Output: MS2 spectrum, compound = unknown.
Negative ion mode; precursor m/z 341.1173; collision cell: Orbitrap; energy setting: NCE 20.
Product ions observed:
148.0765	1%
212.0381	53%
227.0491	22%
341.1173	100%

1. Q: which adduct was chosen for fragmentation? [M-H]-
2. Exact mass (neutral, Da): 342.1249
3. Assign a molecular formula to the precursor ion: C15H21N2O5S-
4. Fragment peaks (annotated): 227.0491 C9H11N2O3S-, 212.0381 C9H10NO3S-
5. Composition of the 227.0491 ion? C9H11N2O3S-
6. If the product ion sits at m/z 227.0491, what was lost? C6H10O2
7. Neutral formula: C15H22N2O5S
8. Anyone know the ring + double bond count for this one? 6
9. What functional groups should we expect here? carboxylic acid; amide; sulfonamide; benzene ring
10. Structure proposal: c1cc(C)c(NC(C)=O)cc1S(=O)(=O)NC(CC(C)C)C(=O)O
